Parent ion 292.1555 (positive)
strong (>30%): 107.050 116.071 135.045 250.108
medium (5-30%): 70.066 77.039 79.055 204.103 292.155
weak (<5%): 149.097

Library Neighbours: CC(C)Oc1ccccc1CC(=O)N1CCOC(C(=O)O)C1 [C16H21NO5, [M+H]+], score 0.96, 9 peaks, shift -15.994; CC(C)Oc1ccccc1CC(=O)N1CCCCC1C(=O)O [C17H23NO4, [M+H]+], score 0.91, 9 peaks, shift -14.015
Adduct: [M+H]+
Neutral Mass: 291.1471
Candidate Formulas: C9H18F5N5 (0.0 ppm), C9H21N7O2S (+1.6 ppm), C16H21NO4 (+4.0 ppm); 17 CHNOPSFCl formulas within 10 ppm
Formula: C16H21NO4
Neutral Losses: C3H6 (propene) to 250.108
Rdbe: 7
Smiles: CC(C)Oc1ccccc1CC(=O)N1CCCC1C(=O)O
Name: (2R)-1-{2-[2-(propan-2-yloxy)phenyl]acetyl}pyrrolidine-2-carboxylic acid
Instrument: Bruker timsTOF Pro 2
Collision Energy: stepped 20/40/60 eV
